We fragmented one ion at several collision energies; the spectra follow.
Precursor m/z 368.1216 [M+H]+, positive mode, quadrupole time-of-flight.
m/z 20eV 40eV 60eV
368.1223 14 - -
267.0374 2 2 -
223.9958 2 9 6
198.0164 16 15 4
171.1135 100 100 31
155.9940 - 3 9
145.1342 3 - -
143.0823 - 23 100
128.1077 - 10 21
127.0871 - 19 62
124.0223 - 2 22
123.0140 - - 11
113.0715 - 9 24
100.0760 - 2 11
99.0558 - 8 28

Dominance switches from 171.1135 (C8H15N2O2+) to 143.0823 (C6H11N2O2+) across the collision energy range.
FORMULA	C15H21N5O2S2
SMILES	Cc1ccsc1-c1nsc(NC(=O)NCCN2CCCOCC2)n1
